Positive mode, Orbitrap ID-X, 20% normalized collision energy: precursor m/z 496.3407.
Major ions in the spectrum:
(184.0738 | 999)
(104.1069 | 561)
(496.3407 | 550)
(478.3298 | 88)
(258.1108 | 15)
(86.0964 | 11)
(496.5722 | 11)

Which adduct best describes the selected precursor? [M]+
Write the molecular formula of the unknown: C24H51NO7P+
Substructures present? ester; alcohol; quaternary ammonium; phosphate; long alkyl chain
Give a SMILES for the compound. CCCCCCCCCCCCCCCC(=O)OCC(O)COP(=O)(O)OCC[N+](C)(C)C
Best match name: 1-Palmitoyl-sn-glycero-3-phosphocholine
